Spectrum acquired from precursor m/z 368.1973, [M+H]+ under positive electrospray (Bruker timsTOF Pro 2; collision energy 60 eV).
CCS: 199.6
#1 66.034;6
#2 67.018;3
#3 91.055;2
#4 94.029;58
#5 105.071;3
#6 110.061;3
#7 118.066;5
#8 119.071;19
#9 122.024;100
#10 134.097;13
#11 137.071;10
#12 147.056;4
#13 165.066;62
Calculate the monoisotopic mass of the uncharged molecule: 367.1896. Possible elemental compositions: C12H27FN7O3P (+0.9 ppm), C21H25N3O3 (+1.2 ppm), C13H29N5O5S (+3.0 ppm), C20H30ClNO3 (-3.8 ppm), C15H27F2N3O5 (-5.0 ppm); 49 CHNOPSFCl formulas within 10 ppm. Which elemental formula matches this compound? C21H25N3O3. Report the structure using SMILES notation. CN1CCN(C(=O)c2ccnc(OC3CCOC3)c2)C(c2ccccc2)C1.
